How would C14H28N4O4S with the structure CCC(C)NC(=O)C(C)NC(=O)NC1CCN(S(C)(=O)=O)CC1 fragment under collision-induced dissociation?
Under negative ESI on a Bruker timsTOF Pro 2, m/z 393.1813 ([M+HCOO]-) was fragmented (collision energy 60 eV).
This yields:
strong (>30%): 143.1191
medium (5-30%): 87.0563 126.0920
weak (<5%): 72.0814 78.9866 127.0877
